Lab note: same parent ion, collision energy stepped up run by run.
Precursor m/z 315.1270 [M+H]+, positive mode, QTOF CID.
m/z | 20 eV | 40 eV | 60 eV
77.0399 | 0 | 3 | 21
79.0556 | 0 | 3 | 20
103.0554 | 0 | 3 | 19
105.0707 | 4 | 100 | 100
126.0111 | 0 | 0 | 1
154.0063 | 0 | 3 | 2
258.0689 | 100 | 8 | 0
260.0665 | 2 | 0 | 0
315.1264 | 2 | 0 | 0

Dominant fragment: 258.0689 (C15H13ClNO+) at low energy, 105.0707 (C8H9+) at high energy.
1. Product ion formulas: 258.0689 C15H13ClNO+, 105.0707 C8H9+, 103.0554 C8H7+, 79.0556 C6H7+, 77.0399 C6H5+
2. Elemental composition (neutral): C18H19ClN2O
3. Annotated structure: Cc1ccccc1CNc1ccc(C(=O)NC2CC2)c(Cl)c1
